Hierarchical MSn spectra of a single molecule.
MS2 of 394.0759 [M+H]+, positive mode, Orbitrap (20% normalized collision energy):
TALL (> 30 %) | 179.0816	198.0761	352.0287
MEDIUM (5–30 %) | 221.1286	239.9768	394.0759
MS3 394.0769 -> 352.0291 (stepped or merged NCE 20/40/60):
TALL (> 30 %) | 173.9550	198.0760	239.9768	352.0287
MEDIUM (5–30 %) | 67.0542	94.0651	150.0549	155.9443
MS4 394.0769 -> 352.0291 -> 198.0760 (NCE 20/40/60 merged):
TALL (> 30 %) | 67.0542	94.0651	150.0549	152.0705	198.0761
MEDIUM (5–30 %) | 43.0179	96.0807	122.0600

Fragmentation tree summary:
C17H21BrN3O3+ -(C3H6)-> C14H15BrN3O3+
Formula: C17H20BrN3O3
Smiles: C1(c2nc(C(=O)N(c3ccc(Br)cn3)C(C)C)co2)CCOCC1
